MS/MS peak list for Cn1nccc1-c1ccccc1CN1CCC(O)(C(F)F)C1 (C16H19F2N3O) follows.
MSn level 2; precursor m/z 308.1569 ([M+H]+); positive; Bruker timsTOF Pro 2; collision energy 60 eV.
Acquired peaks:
ProductMz	Abundance
115.0545	1.00
144.0808	0.42
128.0601	0.40
143.0732	0.38
103.0547	0.35
155.0609	0.30
130.0653	0.24
127.0547	0.20
140.0498	0.17
129.0594	0.15
77.0390	0.11
Collision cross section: 165.6
